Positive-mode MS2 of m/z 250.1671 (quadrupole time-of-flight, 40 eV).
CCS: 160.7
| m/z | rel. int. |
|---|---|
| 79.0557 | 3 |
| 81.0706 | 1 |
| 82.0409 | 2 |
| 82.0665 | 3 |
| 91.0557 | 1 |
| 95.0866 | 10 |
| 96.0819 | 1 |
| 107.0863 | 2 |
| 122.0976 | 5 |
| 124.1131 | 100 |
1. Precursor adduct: [M+H]+
2. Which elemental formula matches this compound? C12H19N5O
3. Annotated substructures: amide; secondary amine; pyrrolidine
4. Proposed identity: rac-(3aR,7aS)-N-[(1H-1,2,3-triazol-4-yl)methyl]-octahydro-1H-indole-3a-carboxamide
5. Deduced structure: C1CCC2(C(=O)NCc3c[nH]nn3)CCNC2C1
